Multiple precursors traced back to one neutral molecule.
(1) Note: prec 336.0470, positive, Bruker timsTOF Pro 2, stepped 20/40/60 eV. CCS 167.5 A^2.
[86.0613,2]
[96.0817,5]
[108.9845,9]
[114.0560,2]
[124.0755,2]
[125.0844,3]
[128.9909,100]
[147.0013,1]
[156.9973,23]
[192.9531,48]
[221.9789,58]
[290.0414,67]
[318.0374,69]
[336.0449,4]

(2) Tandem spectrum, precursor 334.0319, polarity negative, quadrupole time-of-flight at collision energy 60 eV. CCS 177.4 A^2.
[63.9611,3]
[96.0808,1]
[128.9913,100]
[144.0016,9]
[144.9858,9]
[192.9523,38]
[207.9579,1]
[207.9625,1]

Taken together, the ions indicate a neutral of 335.0397 from 336.0470 as [M+H]+; 335.0392 from 334.0319 as [M-H]-.
{"formula": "C13H15ClFNO4S", "fragments": "from the [M-H]- precursor, 128.9913 C6H3ClF-", "smiles": "CCC1C(C(=O)O)CCN1S(=O)(=O)c1cc(F)cc(Cl)c1"}
